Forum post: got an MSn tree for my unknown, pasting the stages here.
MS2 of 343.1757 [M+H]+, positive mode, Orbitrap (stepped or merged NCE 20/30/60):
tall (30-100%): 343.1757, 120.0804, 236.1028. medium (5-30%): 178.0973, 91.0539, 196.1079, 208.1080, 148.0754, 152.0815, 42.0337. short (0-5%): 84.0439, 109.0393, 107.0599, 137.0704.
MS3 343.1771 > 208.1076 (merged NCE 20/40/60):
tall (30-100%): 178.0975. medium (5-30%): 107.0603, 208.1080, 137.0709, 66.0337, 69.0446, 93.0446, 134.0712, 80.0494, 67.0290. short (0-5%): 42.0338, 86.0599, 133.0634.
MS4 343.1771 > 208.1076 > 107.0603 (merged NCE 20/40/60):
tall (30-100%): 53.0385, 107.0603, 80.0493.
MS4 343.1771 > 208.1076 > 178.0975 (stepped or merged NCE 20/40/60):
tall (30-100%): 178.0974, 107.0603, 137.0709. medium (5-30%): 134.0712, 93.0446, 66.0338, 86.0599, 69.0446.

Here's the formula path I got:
C18H23N4O3+ -(C8H9NO)-> C10H14N3O2+ -(C4H7NO2)-> C6H7N2+
C18H23N4O3+ -(C8H9NO)-> C10H14N3O2+ -(CH2O)-> C9H12N3O+
Question: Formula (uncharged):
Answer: C18H22N4O3
Question: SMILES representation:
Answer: Cc1cc(=O)n(CC(=O)N(C)c2ccccc2)c(N2CCOCC2)n1
Question: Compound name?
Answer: N-METHYL-2-[4-METHYL-2-(MORPHOLIN-4-YL)-6-OXO-1,6-DIHYDROPYRIMIDIN-1-YL]-N-PHENYLACETAMIDE
